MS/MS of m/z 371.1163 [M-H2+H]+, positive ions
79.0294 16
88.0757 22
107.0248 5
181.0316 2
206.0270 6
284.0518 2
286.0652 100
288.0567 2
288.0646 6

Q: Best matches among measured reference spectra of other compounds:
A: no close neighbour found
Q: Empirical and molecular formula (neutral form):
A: C18H20N4O3S
Q: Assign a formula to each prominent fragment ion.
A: 286.0652 C14H12N3O2S+; 88.0757 C4H10NO+; 79.0294 C4H3N2+
Q: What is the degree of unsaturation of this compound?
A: 11
Q: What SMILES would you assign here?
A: O=C(Nc1sc2c(c1C(=O)N1CCOCC1)CCCC2)c1cnccn1
Q: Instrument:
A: Bruker timsTOF Pro 2
Q: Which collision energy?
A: 20/40/60 eV combined
